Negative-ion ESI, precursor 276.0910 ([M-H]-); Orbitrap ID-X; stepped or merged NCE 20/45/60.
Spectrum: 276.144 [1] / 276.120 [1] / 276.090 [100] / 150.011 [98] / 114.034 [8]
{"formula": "C14H16ClN3O", "smiles": "O=C(NCC1CCNC1)c1cc2cc(Cl)ccc2[nH]1", "name": "5-Chloro-N-(pyrrolidin-3-ylmethyl)-1H-indole-2-carboxamide"}
